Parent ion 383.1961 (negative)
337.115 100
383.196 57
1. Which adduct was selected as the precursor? [M+Cl]-
2. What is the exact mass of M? 348.2274
3. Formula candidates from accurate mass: C17H28N6O2 (-1.9 ppm), C19H37ClOS (+3.8 ppm), C17H30F6 (+4.4 ppm); 11 CHNOPSFCl formulas within 5 ppm
4. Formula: C17H28N6O2
5. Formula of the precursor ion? C17H28ClN6O2-
6. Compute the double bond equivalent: 7
7. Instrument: Orbitrap ID-X
8. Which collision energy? 20% (normalized)
